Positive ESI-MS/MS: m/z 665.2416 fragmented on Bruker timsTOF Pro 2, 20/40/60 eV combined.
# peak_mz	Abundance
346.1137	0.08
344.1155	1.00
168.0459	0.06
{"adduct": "[2M+Na]+", "formula": "C14H19N5O2S", "smiles": "c1nnc(SCC(=O)N(CC)CC)n1-c1ccc(OC)nc1", "name": "N,N-diethyl-2-{[4-(6-methoxypyridin-3-yl)-4H-1,2,4-triazol-3-yl]sulfanyl}acetamide"}
